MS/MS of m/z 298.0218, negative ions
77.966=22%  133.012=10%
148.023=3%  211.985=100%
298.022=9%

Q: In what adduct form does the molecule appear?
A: [M-H]-
Q: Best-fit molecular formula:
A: C12H13NO4S2
Q: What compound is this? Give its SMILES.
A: CC(CC(=O)O)NS(=O)(=O)c1cc2ccccc2s1
Q: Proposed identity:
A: (3R)-3-(1-benzothiophene-2-sulfonamido)butanoic acid
Q: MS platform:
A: Bruker timsTOF Pro 2
Q: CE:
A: 20/40/60 eV combined
Q: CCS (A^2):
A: 163.9
